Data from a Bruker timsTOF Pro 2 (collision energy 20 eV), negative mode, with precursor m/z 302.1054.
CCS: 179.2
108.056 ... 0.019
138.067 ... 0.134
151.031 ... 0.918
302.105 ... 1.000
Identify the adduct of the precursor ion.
[M-H]-
Formulas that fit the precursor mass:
C9H15ClFN9 (+1.3 ppm), C14H14FN5O2 (-1.6 ppm), C13H18FNO6 (+2.8 ppm), C8H20Cl2FN7 (-4.8 ppm), C13H19ClFN3O2 (-7.6 ppm); 35 CHNOPSFCl formulas within 10 ppm
Which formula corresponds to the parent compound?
C14H14FN5O2
Anyone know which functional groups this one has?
benzene ring, aryl fluoride
Report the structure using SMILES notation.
Fc1ccc2oc(NCC3CCOC3c3ncn[nH]3)nc2c1
